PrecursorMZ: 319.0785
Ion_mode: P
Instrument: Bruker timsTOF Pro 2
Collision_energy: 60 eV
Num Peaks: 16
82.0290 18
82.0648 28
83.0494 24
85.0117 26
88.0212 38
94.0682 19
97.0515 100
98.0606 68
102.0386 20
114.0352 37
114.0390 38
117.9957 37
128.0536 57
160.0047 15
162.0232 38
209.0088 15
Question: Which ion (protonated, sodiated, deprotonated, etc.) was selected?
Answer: [M+H]+
Question: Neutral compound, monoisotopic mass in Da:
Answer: 318.0708
Question: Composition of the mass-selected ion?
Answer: C12H19N2O4S2+
Question: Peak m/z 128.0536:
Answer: C6H10NS+
Question: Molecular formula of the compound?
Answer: C12H18N2O4S2
Question: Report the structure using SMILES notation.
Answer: Cc1noc(C)c1S(=O)(=O)N1CCSC2COCCC21
